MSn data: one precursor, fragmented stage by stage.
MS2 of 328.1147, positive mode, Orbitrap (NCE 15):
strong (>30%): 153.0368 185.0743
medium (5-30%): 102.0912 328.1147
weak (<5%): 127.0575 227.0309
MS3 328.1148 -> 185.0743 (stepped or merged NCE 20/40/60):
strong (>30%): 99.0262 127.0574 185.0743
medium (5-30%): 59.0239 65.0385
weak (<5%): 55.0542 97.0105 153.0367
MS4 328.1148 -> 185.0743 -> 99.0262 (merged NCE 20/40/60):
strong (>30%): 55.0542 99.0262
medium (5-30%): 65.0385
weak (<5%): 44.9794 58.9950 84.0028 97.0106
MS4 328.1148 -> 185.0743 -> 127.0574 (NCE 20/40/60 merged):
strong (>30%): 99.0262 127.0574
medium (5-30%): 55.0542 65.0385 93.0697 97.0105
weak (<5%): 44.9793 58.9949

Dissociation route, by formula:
C14H22N3O2S2+ -(C6H9NOS)-> C8H13N2OS+ -(C3H6N2O)-> C5H7S+
C14H22N3O2S2+ -(C6H9NOS)-> C8H13N2OS+ -(CH2N2O)-> C7H11S+
Adduct: [M+H]+
Formula: C14H21N3O2S2
Smiles: CCc1c(C(=O)NNC(=S)NCC2CCCO2)csc1C
